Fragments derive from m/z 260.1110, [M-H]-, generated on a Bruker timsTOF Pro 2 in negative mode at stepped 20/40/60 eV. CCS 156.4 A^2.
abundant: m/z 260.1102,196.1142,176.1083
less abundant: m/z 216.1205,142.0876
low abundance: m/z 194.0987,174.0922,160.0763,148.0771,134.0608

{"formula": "C12H17F2NO3", "smiles": "CC1CCCN(C(=O)C2CC(F)(F)C2)C1C(=O)O"}
